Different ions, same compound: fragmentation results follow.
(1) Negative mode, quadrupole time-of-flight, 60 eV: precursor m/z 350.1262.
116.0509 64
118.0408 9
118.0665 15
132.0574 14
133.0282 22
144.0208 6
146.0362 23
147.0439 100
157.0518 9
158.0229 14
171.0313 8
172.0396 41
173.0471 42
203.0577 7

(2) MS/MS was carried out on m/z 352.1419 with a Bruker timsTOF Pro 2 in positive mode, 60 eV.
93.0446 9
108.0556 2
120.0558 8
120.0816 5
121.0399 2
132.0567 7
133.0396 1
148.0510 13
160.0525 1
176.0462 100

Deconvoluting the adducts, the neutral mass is 351.1335 from 350.1262 as [M-H]-, 351.1346 from 352.1419 as [M+H]+.
{"formula": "C18H17N5O3", "fragments": "from the [M-H]- precursor, 173.0471 C8H5N4O-; 172.0396 C10H6NO2-; 146.0362 C7H4N3O-; 118.0665 C8H8N-; 116.0509 C8H6N-", "smiles": "Cn1ncc2c(O)c(C(=O)NCC(=O)N3CCc4ccccc43)cnc21"}
